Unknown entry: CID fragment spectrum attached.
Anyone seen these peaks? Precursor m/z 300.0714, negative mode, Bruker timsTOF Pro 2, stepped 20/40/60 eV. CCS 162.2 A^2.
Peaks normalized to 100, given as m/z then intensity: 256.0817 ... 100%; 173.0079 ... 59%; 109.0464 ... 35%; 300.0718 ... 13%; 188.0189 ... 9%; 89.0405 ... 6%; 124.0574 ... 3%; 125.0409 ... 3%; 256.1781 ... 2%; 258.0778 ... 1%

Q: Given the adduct [M-H]-, what is the neutral mass? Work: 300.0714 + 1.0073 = 301.0787 Da.
Formula: C13H16FNO4S, +0.9 ppm, RDBE 6 (one of 44 candidates at 10 ppm).
Fragment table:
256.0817 C12H15FNO2S-, loss of carbon dioxide (CO2)
188.0189 C7H7FNO2S-, loss of C6H8O2
173.0079 C7H6FO2S-, loss of C6H9NO2
109.0464 C7H6F-, loss of C6H9NO4S
Which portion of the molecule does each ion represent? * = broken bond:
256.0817 *C1CN(S(=O)(=O)c2cc(C)cc(F)c2)CC1C
188.0189 *N(*)S(=O)(=O)c1cc(C)cc(F)c1
173.0079 *S(=O)(=O)c1cc(C)cc(F)c1
109.0464 *c1cc(C)cc(F)c1
Compound: rac-(3R,4R)-1-(3-fluoro-5-methylbenzenesulfonyl)-4-methylpyrrolidine-3-carboxylic acid. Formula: C13H16FNO4S. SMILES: Cc1cc(F)cc(S(=O)(=O)N2CC(C)C(C(=O)O)C2)c1.
